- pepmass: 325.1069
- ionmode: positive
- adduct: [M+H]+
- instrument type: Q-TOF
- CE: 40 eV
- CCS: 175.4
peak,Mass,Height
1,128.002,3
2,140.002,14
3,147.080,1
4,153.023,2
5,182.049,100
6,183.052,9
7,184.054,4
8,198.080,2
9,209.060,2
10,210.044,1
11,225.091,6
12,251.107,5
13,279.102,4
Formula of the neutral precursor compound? C14H17ClN4O3
Best-matching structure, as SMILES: O=C(NC1(C(=O)O)CCC1)c1nc(N2CCCC2)ncc1Cl
